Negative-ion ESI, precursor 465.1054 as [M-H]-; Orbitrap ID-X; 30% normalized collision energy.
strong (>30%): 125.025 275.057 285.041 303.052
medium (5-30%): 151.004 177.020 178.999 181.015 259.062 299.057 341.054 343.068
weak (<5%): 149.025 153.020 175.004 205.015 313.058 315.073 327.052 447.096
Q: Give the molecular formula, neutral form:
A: C21H22O12
Q: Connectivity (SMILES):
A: C1(Oc2cc(O)c3c(c2)OC(c2ccc(O)c(O)c2)C(O)C3=O)OC(CO)C(O)C(O)C1O
Q: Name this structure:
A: Taxifolin 7-glucoside
